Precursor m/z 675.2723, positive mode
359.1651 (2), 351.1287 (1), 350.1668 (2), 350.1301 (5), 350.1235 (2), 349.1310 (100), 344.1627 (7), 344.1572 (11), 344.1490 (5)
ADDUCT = [2M+Na]+
FORMULA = C14H22N4O3S
INSTRUMENT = Bruker timsTOF Pro 2
COLLISION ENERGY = 20 eV
CCS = 257.6
